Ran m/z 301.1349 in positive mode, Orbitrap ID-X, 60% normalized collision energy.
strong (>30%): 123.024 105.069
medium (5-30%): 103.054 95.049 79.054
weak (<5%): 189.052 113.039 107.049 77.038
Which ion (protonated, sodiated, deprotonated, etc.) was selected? [M+H]+
Monoisotopic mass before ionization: 300.1274
m/z 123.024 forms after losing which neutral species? C10H14N2O
MolecularFormula: C17H17FN2O2
Functional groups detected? amide; benzene ring; aryl fluoride
Please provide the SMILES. CC(NC(=O)CNC(=O)c1cccc(F)c1)c1ccccc1
